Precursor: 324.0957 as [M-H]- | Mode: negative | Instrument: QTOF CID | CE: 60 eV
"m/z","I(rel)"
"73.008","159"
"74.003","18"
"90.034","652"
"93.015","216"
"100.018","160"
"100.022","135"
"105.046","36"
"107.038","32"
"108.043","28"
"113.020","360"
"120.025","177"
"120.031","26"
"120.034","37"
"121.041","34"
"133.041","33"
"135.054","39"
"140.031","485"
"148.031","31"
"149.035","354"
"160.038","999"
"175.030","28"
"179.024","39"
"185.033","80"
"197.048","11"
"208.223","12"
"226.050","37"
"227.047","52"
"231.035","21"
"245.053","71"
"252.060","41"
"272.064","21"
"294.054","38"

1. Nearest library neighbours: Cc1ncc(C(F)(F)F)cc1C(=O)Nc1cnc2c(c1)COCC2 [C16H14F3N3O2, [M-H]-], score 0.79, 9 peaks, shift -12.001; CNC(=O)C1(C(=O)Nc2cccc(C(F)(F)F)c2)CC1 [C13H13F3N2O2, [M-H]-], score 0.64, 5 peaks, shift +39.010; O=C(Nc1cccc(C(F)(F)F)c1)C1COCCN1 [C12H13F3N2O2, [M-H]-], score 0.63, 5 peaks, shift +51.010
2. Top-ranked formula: C15H14F3N3O2
3. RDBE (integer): 9
4. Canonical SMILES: COc1ncc(C)cc1NC(=O)c1cc(C(F)(F)F)cnc1C
